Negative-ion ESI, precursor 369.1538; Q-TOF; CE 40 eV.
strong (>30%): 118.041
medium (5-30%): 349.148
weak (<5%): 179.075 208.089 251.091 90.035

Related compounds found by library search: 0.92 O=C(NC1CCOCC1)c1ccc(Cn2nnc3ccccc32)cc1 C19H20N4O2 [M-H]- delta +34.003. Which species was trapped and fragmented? [M-H]-. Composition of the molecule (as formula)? C20H20F2N4O. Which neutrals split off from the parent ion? FH (hydrogen fluoride) to 349.148. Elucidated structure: O=C(NCC1CCC(F)(F)C1)c1ccc(Cn2nnc3ccccc32)cc1.
